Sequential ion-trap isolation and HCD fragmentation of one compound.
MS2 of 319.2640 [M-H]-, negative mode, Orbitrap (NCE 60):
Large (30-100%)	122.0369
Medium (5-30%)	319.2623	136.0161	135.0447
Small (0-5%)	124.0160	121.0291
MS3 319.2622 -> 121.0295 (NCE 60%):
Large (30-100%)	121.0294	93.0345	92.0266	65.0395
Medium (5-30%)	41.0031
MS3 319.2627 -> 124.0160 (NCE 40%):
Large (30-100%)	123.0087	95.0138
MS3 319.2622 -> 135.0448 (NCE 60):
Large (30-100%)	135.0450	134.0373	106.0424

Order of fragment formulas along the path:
C21H35O2- -(C14H30)-> C7H5O2-
C21H35O2- -(C13H28)-> C8H7O2-
formula	C21H36O2
class	Benzenediols
np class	Polyketides; Aromatic polyketides; Catechols with side chains
smiles	CCCCCCCCCCCCCCCc1cccc(O)c1O
name	3-Pentadecylcatechol
